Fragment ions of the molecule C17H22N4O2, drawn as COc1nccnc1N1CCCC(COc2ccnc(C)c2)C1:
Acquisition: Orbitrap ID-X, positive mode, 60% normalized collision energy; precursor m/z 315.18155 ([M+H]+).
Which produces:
81.04465 3 C4H5N2+
81.06978 3 C6H9+
83.06027 2 C4H7N2+
111.05524 9 C5H7N2O+
122.07122 15 C6H8N3+
138.06621 4 C6H8N3O+
152.08177 100 C7H10N3O+
206.12898 13 C11H16N3O+
